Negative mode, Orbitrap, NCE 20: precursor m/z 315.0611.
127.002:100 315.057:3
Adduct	[M-H]-
Formula	C16H13FN2O2S
Smiles	O=c1[nH]c2ccccc2c(=O)n1CCSc1ccc(F)cc1
Name	3-{2-[(4-fluorophenyl)sulfanyl]ethyl}-2,4(1H,3H)-quinazolinedione
